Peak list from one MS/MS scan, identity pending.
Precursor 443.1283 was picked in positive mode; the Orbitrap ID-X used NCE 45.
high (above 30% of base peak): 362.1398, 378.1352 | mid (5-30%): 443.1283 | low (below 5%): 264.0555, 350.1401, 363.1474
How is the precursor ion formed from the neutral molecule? [M+H]+. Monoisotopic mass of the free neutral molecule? 442.1212. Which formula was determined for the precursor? C23H19N6O2S+. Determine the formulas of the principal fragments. 363.1474 C23H17N5+; 362.1398 C23H16N5+. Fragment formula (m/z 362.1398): C23H16N5+. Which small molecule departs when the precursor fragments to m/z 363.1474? H2NO2S. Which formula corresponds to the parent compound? C23H18N6O2S. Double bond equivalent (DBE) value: 18. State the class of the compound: Diazines / Pyrimidines and pyrimidine derivatives. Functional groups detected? aniline nitrogen; sulfonamide; benzene ring; imidazole; pyrimidine. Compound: CDK2 inhibitor 73. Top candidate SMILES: NS(=O)(=O)c1ccc(Nc2nc(-c3cccc(-c4ccccc4)c3)c3[nH]cnc3n2)cc1.
